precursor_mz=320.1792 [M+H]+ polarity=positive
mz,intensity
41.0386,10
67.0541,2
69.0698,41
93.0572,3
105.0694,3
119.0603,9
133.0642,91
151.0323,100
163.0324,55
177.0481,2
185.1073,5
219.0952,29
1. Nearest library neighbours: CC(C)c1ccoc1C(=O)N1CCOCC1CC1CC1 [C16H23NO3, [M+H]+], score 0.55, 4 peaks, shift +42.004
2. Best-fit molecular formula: C17H25N3OS
3. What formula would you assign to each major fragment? 219.0952 C12H15N2S+; 163.0324 C8H7N2S+; 151.0323 C7H7N2S+; 69.0698 C5H9+; 41.0386 C3H5+
4. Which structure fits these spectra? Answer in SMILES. CCCCC(=O)NC(=S)Nc1ccccc1N1CCCCC1
5. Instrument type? Orbitrap ID-X
6. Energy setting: NCE 60
